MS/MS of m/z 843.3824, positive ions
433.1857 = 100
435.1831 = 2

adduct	[2M+Na]+
formula	C22H26N4O4
precursor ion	C44H52N8NaO8+
instrument	Bruker timsTOF Pro 2
collision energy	60 eV
ccs	269.6
